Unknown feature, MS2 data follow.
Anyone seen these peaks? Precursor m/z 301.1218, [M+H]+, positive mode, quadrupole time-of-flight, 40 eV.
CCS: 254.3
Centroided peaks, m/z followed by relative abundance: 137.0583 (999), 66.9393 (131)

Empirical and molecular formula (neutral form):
C14H13FN6O
Structure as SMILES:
Cc1cc(-c2nnn(Cc3noc(C4CC4)n3)n2)ccc1F
Identify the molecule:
2-[(5-cyclopropyl-1,2,4-oxadiazol-3-yl)methyl]-5-(4-fluoro-3-methylphenyl)-2H-1,2,3,4-tetrazole
